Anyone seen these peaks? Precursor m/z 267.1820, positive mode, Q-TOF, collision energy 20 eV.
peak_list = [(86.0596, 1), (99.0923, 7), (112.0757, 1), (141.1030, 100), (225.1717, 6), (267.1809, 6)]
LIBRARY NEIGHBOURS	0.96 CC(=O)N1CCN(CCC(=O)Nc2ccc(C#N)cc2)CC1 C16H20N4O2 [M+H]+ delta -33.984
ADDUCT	[M+H]+
FORMULA	C13H22N4O2
GROUPS	amide, tertiary amine, piperazine
SMILES	CC(=O)N1CCN(Cc2nnc(C(C)(C)C)o2)CC1
NAME	1-{4-[(5-tert-butyl-1,3,4-oxadiazol-2-yl)methyl]piperazin-1-yl}ethan-1-one
